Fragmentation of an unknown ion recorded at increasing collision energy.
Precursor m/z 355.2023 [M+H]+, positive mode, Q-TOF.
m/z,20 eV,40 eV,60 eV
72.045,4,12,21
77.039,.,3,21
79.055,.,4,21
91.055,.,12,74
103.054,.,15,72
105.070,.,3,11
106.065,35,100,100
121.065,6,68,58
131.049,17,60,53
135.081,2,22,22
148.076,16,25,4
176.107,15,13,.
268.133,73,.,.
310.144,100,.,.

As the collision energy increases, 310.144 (C19H20NO3+) gives way to 106.065 (C7H8N+) as the dominant ion.
Q: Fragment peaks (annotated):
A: 310.144 C19H20NO3+; 268.133 C17H18NO2+; 176.107 C11H14NO+; 148.076 C9H10NO+; 135.081 C9H11O+; 131.049 C9H7O+; 121.065 C8H9O+; 106.065 C7H8N+
Q: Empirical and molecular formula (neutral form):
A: C21H26N2O3
Q: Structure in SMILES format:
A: COc1ccccc1CCC(=O)NC(CC(=O)N(C)C)c1ccccc1
